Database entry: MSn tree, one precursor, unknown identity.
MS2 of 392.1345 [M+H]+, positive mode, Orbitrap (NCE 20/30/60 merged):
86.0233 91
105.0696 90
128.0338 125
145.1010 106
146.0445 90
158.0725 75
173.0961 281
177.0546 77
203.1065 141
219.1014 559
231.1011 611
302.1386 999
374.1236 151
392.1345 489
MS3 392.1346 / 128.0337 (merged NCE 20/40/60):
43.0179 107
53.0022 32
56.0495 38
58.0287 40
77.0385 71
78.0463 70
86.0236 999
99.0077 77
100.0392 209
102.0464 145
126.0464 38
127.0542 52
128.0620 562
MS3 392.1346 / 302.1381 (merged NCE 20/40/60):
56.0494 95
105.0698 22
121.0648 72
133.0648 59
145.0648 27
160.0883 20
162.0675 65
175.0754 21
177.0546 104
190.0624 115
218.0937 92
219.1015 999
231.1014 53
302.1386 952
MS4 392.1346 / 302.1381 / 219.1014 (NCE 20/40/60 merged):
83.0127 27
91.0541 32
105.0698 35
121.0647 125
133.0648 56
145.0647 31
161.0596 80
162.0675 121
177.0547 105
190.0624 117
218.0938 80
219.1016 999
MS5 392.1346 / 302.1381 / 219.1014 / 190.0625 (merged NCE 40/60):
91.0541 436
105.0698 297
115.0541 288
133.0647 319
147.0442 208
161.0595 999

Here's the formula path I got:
C19H22NO8+, minus C14H16O5 gives C5H6NO3+
C19H22NO8+, minus C2H2O4 gives C17H20NO4+, minus C4H5NO gives C13H15O3+, minus C2H5 gives C11H10O3+
{"formula": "C19H21NO8", "smiles": "CCCc1cc(=O)oc2c(C)c(OCC(=O)NC(CC(=O)O)C(=O)O)ccc12", "name": "EiM07-16913"}
